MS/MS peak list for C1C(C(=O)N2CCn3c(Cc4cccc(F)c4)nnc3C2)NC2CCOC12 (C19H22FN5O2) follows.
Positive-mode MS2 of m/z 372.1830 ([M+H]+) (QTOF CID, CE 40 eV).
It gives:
LARGE, 30-100%: [94.066; 112.077; 233.121]
MEDIUM, 5-30%: [190.079; 231.105; 261.116]
SMALL, 0-5%: [84.082; 95.050; 178.078; 372.184]
CCS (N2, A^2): 183.6
